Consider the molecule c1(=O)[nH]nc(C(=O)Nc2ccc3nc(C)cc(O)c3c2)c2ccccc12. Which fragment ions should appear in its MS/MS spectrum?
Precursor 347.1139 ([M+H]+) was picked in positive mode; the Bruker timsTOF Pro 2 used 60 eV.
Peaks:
-----
[90.034, 12]
[117.045, 4] (C7H5N2+)
[118.029, 2]
[130.063, 7]
[131.070, 4]
[145.040, 4] (C8H5N2O+)
[145.077, 5] (C9H9N2+)
[147.057, 4] (C8H7N2O+)
[158.047, 6] (C9H6N2O+)
[158.060, 2] (C10H8NO+)
[159.055, 10] (C9H7N2O+)
[173.072, 3] (C10H9N2O+)
[175.087, 15] (C10H11N2O+)
[185.035, 2] (C10H5N2O2+)
[186.042, 3] (C10H6N2O2+)
[201.066, 100] (C11H9N2O2+)
-----
Collision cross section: 187.3
